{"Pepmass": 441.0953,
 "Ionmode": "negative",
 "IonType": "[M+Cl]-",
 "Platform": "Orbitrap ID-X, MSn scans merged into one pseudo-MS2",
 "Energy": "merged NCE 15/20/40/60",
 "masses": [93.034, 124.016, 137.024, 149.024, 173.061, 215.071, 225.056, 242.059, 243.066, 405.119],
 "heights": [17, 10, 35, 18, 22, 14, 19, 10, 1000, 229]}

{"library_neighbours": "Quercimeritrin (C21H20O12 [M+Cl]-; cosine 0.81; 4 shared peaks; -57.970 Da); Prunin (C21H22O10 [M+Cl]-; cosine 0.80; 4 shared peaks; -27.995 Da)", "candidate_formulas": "C14H20F6N4OS (-0.7 ppm), C20H22O9 (-1.2 ppm), C16H18F4N4O4 (-1.3 ppm), C16H24ClF5N2S (-2.4 ppm), C10H22F3N8O2PS (-4.2 ppm); 91 CHNOPSFCl formulas within 5 ppm", "formula": "C20H22O9", "rdbe": "10", "groups": "phenol, alcohol, glycoside, benzene ring", "smiles": "OCC1OC(Oc2c(O)cc(O)cc2C=Cc2ccc(O)cc2)C(O)C(O)C1O", "name": "tetrahydroxyl diphenylethylene-2-o-glucoside"}
